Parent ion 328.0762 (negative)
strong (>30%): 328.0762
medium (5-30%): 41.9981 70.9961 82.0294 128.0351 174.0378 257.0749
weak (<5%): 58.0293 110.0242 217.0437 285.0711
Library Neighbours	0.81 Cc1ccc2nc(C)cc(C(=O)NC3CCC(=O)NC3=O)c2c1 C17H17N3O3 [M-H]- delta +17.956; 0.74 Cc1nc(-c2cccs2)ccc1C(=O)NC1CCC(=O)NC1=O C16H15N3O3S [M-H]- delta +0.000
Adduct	[M-H]-
Formula	C16H15N3O3S
Diagnostic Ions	41.9981 = cyanate
Rdbe	11
Smiles	Cc1csc(-c2cccc(C(=O)NC3CCC(=O)NC3=O)c2)n1
Instrument	Orbitrap ID-X, MSn scans merged into one pseudo-MS2
Collision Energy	stepped or merged NCE 20/40/45/60
